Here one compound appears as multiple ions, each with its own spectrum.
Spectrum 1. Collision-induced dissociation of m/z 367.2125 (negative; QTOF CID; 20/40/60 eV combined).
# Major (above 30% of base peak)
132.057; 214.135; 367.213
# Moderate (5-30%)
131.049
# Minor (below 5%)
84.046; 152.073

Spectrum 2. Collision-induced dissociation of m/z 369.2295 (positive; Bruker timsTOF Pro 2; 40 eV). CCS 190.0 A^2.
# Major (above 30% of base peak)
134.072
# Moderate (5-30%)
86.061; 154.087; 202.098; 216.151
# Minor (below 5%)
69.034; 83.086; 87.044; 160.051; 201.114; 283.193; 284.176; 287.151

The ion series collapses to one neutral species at 368.2198 from 367.2125 as [M-H]-; 368.2222 from 369.2295 as [M+H]+.
formula	C21H28N4O2
fragments	from the [M-H]- precursor, 214.135 C13H16N3-; 152.073 C8H10NO2-; 132.057 C7H6N3-
name	N-(1-cyclohexyl-1H-1,3-benzodiazol-2-yl)-4-(cyclopropylformamido)butanamide
smiles	O=C(CCCNC(=O)C1CC1)Nc1nc2ccccc2n1C1CCCCC1
